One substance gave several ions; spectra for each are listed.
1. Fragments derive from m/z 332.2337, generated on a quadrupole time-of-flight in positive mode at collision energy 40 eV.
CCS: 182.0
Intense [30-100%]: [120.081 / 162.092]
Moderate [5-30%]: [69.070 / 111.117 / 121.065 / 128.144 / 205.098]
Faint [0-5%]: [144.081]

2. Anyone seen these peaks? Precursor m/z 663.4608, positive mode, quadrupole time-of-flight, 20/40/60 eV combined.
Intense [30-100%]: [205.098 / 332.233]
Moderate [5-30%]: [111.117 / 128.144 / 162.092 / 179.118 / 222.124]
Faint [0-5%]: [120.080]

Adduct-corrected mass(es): 331.2264 from 332.2337 as [M+H]+, 331.2268 from 663.4608 as [2M+H]+.
FORMULA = C19H29N3O2
FRAGMENTS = from the [2M+H]+ precursor, 332.233 C19H30N3O2+, 222.124 C11H16N3O2+, 205.098 C11H13N2O2+, 162.092 C10H12NO+, 128.144 C8H18N+
SMILES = CC(=O)Nc1ccc(CCNC(=O)NC2CC(C)CC(C)C2)cc1
